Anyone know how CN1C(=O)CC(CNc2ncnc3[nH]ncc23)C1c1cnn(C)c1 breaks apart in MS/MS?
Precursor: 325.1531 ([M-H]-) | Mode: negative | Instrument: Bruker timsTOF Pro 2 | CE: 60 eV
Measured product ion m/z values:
LARGE (above 30% of base peak): 107.036 117.021 [C5HN4-] 132.031 [C5H2N5-] 133.039 [C7H5N2O-] 134.047 [C5H4N5-]
MEDIUM (5-30%): 65.014 [C3HN2-] 118.029 146.047 [C6H4N5-]
Collision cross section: 174.6
